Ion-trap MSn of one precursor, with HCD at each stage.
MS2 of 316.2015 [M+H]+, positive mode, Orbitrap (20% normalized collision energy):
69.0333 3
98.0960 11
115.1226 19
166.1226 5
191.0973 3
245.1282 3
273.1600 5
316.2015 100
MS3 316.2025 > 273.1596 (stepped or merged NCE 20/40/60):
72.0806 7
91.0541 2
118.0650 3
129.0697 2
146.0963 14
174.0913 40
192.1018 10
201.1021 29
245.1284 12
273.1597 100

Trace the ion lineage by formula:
C18H26N3O2+ -(C2H5N)-> C16H21N2O2+
{"formula": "C18H25N3O2", "smiles": "CCN1CCN(C(=O)Cc2cccc(N3CCCC3=O)c2)CC1"}
